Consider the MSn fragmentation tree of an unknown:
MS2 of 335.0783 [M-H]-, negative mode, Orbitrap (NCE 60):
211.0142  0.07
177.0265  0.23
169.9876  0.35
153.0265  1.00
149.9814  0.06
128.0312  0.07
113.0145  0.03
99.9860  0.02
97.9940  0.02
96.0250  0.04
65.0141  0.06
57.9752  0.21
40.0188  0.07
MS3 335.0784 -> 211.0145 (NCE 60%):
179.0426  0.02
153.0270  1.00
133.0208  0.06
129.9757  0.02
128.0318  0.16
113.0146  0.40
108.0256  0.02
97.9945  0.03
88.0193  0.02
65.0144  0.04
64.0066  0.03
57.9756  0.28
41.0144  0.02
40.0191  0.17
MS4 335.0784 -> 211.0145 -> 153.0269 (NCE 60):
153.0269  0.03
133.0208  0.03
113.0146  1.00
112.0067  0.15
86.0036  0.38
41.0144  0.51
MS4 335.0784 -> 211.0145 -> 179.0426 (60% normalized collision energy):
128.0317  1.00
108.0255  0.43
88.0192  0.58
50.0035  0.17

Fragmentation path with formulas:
C15H13F2N4OS- -(C6H8N2O)-> C9H5F2N2S- -(C2H2S)-> C7H3F2N2-
C15H13F2N4OS- -(C6H8N2O)-> C9H5F2N2S- -(S)-> C9H5F2N2-
1. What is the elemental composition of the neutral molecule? C15H14F2N4OS
2. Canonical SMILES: CC(C#N)CN(C)C(=O)c1csc(Nc2cc(F)cc(F)c2)n1
